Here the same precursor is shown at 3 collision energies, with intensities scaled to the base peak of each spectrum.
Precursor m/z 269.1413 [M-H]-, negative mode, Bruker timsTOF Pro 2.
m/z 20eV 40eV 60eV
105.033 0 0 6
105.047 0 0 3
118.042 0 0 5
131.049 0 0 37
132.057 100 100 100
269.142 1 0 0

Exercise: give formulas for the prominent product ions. 132.057 C7H6N3-
What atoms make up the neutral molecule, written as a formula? C15H18N4O
Putative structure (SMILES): CC1CC1C1CC1NC(=O)Nc1ccc2nccn2c1
